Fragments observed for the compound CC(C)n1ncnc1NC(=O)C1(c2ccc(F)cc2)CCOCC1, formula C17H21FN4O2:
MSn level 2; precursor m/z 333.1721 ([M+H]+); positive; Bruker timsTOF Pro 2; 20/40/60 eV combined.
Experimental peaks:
# >30%
109.0452 [C7H6F+] 121.0452 [C8H6F+] 149.0766 [C10H10F+] 179.0868 [C11H12FO+] 333.1731 [C17H22FN4O2+]
# 5-30%
85.0514 [C2H5N4+] 103.0547 [C8H7+] 123.0610 [C8H8F+] 135.0607 [C9H8F+] 146.0531 [C10H7F+] 151.0555 [C9H8FO+] 161.0767 [C11H10F+] 291.1254 [C14H16FN4O2+]
# <5%
101.0390 [C8H5+] 127.0980 [C5H11N4+] 134.0528 [C9H7F+]
